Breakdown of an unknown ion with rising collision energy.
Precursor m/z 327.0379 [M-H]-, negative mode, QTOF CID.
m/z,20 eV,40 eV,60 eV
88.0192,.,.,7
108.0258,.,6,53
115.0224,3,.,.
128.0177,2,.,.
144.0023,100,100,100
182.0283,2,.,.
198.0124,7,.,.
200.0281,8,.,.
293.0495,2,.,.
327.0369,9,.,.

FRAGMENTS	144.0023 C6H4ClFN-; 108.0258 C6H3FN-
FORMULA	C14H14ClFN2O2S
NAME	N-(2-chloro-4-fluorophenyl)-2-{[(3-methyl-1,2-oxazol-5-yl)methyl]sulfanyl}propanamide
SMILES	Cc1cc(CSC(C)C(=O)Nc2ccc(F)cc2Cl)on1
